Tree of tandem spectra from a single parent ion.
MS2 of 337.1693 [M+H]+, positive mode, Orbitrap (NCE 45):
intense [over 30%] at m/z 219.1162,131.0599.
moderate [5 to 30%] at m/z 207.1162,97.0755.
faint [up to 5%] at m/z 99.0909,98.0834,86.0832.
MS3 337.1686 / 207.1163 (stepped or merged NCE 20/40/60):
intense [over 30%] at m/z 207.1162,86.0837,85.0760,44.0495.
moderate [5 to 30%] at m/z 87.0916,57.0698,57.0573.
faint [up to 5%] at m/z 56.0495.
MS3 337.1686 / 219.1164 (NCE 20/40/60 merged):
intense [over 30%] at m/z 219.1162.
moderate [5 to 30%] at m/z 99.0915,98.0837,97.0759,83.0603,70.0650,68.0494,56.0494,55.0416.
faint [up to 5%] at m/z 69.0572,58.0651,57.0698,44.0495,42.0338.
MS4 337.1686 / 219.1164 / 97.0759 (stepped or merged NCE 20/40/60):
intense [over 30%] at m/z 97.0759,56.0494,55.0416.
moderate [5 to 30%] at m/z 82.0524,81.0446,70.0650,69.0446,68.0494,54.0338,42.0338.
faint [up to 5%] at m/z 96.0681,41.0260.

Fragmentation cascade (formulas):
C16H25N4O2S+, minus C8H6N2 gives C8H19N2O2S+
C16H25N4O2S+, minus C7H6N2 gives C9H19N2O2S+, minus C4H10O2S gives C5H9N2+
FORMULA: C16H24N4O2S
SMILES: CCCCS(=O)(=O)N1CCN(Cc2nc3ccccc3[nH]2)CC1
